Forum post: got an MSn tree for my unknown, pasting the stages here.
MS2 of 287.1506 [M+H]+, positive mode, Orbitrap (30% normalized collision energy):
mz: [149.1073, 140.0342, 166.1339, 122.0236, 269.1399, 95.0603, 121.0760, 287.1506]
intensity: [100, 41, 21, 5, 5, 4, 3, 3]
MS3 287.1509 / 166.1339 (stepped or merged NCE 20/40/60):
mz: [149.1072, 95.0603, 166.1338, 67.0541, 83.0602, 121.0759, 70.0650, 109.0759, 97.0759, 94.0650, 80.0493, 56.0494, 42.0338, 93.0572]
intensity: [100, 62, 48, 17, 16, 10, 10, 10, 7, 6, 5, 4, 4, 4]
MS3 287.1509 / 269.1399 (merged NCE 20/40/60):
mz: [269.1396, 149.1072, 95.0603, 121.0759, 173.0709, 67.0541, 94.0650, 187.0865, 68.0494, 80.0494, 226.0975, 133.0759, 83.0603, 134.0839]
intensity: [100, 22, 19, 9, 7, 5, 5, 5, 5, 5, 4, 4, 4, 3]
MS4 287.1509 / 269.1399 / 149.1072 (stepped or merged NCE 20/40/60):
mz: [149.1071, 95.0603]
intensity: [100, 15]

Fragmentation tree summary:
C15H19N4O2+, minus C6H3NO2 gives C9H16N3+
C15H19N4O2+, minus H2O gives C15H17N4O+, minus C6H4N2O gives C9H13N2+
formula	C15H18N4O2
smiles	Cn1nccc1C1CCCCN1C(=O)c1ccc[nH]c1=O
